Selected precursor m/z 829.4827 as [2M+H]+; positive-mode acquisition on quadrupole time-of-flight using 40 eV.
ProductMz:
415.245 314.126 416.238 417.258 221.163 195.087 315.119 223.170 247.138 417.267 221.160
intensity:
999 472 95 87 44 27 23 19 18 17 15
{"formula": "C21H30N6O3", "smiles": "CCCN(CCC)C(=O)c1ccc(NC(=O)N2CCC(c3nc(=O)[nH][nH]3)CC2)cc1", "name": "N-[4-(dipropylcarbamoyl)phenyl]-4-(5-oxo-2,5-dihydro-1H-1,2,4-triazol-3-yl)piperidine-1-carboxamide"}
